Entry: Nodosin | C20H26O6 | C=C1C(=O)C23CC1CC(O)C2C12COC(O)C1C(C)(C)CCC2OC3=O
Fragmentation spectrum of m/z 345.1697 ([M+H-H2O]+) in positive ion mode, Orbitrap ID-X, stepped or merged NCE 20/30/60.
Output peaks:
STRONG, above 30% of base peak | 105.069 [C8H9+]	163.112 [C11H15O+]	281.154 [C19H21O2+]	309.149 [C20H21O3+]	327.159 [C20H23O4+]	345.169 [C20H25O5+]
MEDIUM, 5-30% | 67.054 [C5H7+]	69.070 [C5H9+]	79.054 [C6H7+]	91.054 [C7H7+]	93.069 [C7H9+]	107.049 [C7H7O+]	107.085 [C8H11+]	131.085 [C10H11+]	297.150 [C19H21O3+]	299.164 [C19H23O3+]
